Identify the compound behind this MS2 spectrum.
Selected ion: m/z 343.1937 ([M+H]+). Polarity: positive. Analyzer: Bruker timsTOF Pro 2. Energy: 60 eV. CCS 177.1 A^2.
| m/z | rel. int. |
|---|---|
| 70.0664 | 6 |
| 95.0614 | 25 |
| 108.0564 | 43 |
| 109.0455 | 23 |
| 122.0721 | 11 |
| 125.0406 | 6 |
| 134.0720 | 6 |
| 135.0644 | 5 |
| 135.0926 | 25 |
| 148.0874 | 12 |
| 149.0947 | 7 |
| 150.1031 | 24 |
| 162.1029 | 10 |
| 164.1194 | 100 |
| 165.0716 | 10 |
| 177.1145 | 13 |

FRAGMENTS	165.0716 C10H10FO+, 162.1029 C9H12N3+, 148.0874 C8H10N3+, 125.0406 C7H6FO+, 109.0455 C7H6F+, 70.0664 C4H8N+
FORMULA	C19H23FN4O
SMILES	c1nc(N2CCCC2)ncc1CNC1CCCOc2ccc(F)cc21
